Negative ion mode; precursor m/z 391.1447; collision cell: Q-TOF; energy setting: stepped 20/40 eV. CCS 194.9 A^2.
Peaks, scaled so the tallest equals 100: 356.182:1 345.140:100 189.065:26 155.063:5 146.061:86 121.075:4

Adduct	[M+HCOO]-
Formula	C17H22N4O2S
Smiles	CCc1nc(C(C)NC(=O)NCCc2cccc(C(N)=O)c2)cs1
